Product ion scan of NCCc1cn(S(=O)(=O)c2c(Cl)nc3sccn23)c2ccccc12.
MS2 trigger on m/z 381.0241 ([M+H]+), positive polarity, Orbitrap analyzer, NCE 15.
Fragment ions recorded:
- tall, > 30 %: 159.0917 [C10H11N2+],223.0539 [C10H11N2O2S+]
- medium, 5–30 %: 160.0757,158.9779 [C5H4ClN2S+]
- short, ≤ 5 %: 142.0652 [C10H8N+],130.0653 [C9H8N+]
